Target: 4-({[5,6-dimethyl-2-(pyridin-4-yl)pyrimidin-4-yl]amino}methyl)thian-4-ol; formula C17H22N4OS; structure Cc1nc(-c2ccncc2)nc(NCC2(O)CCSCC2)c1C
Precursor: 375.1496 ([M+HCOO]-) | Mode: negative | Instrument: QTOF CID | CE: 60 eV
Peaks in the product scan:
157.0779:10.7
170.0715:6.5 = C10H8N3-
171.0786:12.8
197.0805:16.4
199.0977:100.0 = C11H11N4-
210.1037:8.3 = C13H12N3-
213.1154:25.3 = C12H13N4-
214.0985:3.1
237.0778:7.6
Collision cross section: 193.4
